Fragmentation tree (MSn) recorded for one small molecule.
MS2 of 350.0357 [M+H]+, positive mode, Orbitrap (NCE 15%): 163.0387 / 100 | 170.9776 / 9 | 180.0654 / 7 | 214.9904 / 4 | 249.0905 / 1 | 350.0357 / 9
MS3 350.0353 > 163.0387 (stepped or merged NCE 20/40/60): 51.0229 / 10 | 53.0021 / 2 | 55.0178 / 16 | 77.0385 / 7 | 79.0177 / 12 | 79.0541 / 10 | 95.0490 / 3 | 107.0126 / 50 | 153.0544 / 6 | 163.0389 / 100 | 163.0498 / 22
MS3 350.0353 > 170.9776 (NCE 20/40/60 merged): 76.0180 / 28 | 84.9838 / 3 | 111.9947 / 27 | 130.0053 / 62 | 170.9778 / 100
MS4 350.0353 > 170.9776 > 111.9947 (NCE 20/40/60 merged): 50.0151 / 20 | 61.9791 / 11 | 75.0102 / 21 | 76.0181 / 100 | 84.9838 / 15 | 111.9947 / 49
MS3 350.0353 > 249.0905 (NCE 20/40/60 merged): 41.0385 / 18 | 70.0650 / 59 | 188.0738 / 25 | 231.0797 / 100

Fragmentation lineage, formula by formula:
C15H13ClN3O3S+ -(C6H6ClN3S)-> C9H7O3+
C15H13ClN3O3S+ -(C9H9NO3)-> C6H4ClN2S+ -(CHNS)-> C5H3ClN+
FORMULA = C15H12ClN3O3S
SMILES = O=C(NC(=S)Nc1ccc(Cl)cn1)c1ccc2c(c1)OCCO2
